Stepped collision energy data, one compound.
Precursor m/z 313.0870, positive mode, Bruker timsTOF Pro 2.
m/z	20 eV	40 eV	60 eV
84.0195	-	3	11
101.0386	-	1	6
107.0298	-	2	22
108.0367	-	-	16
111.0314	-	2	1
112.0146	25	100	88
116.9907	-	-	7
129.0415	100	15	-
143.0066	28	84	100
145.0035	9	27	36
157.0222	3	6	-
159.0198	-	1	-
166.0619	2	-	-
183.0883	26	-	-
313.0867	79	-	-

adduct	[M+H]+
fragments	183.0883 C7H11N4O2+, 129.0415 C3H5N4O2+, 112.0146 C3H2N3O2+, 84.0195 C2H2N3O+
formula	C13H14ClFN4O2
smiles	CC(C)(CNC(=O)c1nc(=O)[nH][nH]1)c1c(F)cccc1Cl
name	N-[2-(2-chloro-6-fluorophenyl)-2-methylpropyl]-5-oxo-2,5-dihydro-1H-1,2,4-triazole-3-carboxamide
